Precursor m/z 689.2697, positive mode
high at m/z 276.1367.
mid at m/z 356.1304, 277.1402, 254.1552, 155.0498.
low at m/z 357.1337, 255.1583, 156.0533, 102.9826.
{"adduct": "[2M+Na]+", "neutral_mass": "333.1399", "formula": "C18H23NO3S", "fragments": "276.1367 C17H19NNaO+, 155.0498 C6H12NaOS+", "smiles": "C(CC)(CC)(CNC(=O)c1ccc2ccccc2c1)S(C)(=O)=O", "instrument": "Bruker timsTOF Pro 2", "collision_energy": "60 eV", "ccs": "255.1"}
